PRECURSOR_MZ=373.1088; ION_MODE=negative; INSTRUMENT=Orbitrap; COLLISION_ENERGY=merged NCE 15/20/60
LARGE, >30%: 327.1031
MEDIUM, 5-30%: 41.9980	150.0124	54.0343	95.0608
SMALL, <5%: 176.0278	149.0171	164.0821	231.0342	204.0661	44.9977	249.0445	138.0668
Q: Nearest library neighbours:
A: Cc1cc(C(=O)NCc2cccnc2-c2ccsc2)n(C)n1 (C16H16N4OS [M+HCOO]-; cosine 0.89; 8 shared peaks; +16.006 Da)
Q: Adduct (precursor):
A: [M+HCOO]-
Q: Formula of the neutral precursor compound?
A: C15H16N6OS
Q: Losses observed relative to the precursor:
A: CH2O2 (formic acid from the adduct) to 327.1031
Q: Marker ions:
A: 41.9980 = cyanate
Q: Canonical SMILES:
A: c1cc2ncnc(N3CC(NC(=O)c4cc(C)nn4C)C3)c2s1
